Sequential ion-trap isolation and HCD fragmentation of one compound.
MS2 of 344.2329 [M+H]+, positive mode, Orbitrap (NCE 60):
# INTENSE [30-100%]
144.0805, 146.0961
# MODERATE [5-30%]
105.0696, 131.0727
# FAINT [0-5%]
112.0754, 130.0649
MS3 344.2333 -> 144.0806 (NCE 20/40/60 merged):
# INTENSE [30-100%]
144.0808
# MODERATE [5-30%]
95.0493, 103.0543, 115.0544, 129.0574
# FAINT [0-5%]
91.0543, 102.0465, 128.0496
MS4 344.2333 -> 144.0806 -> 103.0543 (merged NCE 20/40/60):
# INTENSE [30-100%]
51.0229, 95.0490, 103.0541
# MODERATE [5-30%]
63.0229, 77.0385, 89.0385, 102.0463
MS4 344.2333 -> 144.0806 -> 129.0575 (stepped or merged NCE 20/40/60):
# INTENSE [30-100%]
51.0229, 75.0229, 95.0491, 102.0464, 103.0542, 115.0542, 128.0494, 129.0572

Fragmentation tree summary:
C20H30N3O2+ -(C10H20N2O2)-> C10H10N+ -(C2H3N)-> C8H7+
C20H30N3O2+ -(C10H20N2O2)-> C10H10N+ -(CH3)-> C9H7N+
1. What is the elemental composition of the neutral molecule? C20H29N3O2
2. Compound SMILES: CC(C)C(=O)N1CCC(C(=O)NC2CN(C)Cc3ccccc32)CC1
